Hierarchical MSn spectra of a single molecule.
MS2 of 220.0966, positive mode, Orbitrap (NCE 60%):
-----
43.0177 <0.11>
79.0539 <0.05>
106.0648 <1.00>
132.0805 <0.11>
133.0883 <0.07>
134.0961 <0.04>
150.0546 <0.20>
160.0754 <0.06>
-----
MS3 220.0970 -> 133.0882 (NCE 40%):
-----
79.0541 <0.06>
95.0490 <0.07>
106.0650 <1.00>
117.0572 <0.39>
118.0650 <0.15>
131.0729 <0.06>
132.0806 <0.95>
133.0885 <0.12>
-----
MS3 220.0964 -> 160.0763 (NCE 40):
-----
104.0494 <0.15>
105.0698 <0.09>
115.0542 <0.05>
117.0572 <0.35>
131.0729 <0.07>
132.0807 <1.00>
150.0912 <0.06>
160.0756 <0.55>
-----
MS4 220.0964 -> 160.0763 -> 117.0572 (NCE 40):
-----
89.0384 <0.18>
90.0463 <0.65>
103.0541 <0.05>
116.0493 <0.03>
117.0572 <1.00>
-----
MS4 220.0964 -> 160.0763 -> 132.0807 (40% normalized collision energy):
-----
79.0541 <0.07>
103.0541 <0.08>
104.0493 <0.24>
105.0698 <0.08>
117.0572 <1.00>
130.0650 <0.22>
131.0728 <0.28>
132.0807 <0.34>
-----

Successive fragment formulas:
C12H14NO3+ -(C3H3O3)-> C9H11N+
C12H14NO3+ -(C2H4O2)-> C10H10NO+ -(C2H3O)-> C8H7N+
C12H14NO3+ -(C2H4O2)-> C10H10NO+ -(CO)-> C9H10N+
1. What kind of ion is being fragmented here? [M+H]+
2. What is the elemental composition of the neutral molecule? C12H13NO3
3. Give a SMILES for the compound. CC(=O)N1CCCc2cc(C(=O)O)ccc21
